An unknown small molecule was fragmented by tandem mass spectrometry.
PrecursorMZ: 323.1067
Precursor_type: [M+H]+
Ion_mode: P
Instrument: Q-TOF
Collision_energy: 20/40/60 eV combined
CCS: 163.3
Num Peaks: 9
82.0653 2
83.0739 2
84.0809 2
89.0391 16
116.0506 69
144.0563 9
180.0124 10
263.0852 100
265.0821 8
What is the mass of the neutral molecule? 322.0987. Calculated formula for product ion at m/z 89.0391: C7H5+. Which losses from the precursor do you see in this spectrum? C2H4O2 (acetic acid) to 263.0852. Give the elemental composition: C15H18N2O4S. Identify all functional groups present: carboxylic acid, nitrile, sulfonamide, benzene ring, piperidine. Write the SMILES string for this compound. N#CCc1cccc(S(=O)(=O)N2CCCCC2CC(=O)O)c1.
